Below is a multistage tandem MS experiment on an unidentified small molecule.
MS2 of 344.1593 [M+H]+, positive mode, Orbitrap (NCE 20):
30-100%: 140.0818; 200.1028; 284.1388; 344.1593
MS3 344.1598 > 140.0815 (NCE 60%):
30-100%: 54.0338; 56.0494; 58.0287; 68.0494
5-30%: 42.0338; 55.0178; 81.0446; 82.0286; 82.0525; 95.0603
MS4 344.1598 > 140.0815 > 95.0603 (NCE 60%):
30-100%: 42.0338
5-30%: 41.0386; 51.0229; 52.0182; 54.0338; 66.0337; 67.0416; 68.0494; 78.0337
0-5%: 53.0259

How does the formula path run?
C18H22N3O4+ -(C12H12O3)-> C6H10N3O+ -(CH3NO)-> C5H7N2+
Formula: C18H21N3O4
Smiles: COC(=O)C(Cc1c[nH]n(C)c1=O)NC(=O)C1Cc2ccccc2C1
